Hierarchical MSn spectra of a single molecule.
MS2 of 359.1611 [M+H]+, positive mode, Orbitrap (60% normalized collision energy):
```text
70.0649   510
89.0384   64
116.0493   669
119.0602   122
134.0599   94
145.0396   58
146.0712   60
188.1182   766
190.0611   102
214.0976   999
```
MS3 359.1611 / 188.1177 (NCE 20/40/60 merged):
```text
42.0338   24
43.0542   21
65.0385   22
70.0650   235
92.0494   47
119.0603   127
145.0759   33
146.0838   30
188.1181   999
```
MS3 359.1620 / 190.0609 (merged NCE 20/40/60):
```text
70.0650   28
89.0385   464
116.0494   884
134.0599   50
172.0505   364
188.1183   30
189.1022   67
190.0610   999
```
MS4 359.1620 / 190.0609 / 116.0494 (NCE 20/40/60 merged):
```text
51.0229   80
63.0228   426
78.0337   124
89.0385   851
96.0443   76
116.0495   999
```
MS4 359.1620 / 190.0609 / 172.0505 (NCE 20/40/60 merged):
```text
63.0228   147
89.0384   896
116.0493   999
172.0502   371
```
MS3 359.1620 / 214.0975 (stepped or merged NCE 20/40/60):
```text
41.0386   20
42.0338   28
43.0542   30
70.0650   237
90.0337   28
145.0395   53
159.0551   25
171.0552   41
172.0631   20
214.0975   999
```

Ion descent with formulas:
C20H19N6O+, minus C9H5N3O gives C11H14N3+
C20H19N6O+, minus C8H7N3 gives C12H12N3O+
Candidate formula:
C20H18N6O
Proposed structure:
Cc1ncn(-c2ccc(NC(=O)c3cc(-c4ccccn4)n[nH]3)cc2)c1C
